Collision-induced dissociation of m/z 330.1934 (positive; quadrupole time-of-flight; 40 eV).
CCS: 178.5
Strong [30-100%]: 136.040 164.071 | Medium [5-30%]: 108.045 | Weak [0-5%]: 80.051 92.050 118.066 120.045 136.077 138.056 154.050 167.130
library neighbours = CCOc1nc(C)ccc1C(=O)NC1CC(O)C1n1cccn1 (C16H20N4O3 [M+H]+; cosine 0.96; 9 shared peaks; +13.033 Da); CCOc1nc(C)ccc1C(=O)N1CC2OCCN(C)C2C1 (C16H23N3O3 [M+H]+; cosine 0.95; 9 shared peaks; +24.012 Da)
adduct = [M+H]+
formula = C17H23N5O2
fragments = 164.071 C9H10NO2+, 136.040 C7H6NO2+, 108.045 C6H6NO+
smiles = c1cc(C(=O)N2CCCC(Cn3cncn3)C2)c(OCC)nc1C
